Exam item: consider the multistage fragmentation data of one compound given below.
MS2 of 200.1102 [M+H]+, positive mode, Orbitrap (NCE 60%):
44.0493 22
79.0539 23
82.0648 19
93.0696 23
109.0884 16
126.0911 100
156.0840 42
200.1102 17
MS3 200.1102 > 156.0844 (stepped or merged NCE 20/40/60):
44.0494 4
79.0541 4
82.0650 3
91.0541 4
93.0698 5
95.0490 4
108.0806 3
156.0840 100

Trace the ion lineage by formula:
C10H18NOS+ -(C2H4O)-> C8H14NS+
{"formula": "C10H17NOS", "smiles": "CC1OC2(CS1)CN1CCC2CC1", "name": "Cevimeline"}
